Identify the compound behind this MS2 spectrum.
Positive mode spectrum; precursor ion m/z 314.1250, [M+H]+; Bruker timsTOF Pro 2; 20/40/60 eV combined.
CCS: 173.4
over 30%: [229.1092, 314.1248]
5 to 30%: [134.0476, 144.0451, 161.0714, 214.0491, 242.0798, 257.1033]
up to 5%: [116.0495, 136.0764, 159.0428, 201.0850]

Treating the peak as [M+H]+ leaves a neutral of 314.1250 - 1.0073 = 313.1177 Da.
Considering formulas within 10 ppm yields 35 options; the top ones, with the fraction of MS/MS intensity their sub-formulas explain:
C15H15N5O3 +0.7 ppm, 100%
C10H16ClN9O +3.5 ppm, 100%
C9H16N9O2P +4.0 ppm, 100%
C13H14F3N5O +8.6 ppm, 100%
Fragment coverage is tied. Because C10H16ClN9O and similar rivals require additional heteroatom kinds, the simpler C15H15N5O3 is chosen (+0.7 ppm; RDBE 11).
Main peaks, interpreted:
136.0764 C8H10NO+, loss of C7H6N4O2
116.0495 C8H6N+, loss of C7H10N4O3
Fragment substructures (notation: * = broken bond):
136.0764 *CCN(*)c1cccc(O)c1
All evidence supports C15H15N5O3 with the connectivity c12nc3n(c1c(=O)n(C)c(=O)n2C)CCN3c1cccc(O)c1.
A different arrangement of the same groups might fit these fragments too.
